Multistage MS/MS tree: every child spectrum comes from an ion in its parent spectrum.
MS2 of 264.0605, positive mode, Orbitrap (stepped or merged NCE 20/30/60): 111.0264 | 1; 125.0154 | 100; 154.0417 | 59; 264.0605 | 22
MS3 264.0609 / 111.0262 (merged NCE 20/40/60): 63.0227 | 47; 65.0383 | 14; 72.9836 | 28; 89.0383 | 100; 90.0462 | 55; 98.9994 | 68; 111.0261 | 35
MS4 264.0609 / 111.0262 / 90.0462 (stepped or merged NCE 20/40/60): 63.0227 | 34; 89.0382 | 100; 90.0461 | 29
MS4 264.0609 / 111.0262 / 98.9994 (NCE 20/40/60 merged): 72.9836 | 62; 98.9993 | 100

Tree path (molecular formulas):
C14H15ClNS+, minus C8H8ClN gives C6H7S+
Question: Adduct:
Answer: [M+H]+
Question: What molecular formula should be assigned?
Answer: C14H14ClNS
Question: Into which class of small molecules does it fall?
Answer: Thienopyridines
Question: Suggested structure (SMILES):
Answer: Clc1ccccc1CN1CCc2sccc2C1
Question: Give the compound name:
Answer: ticlopidine
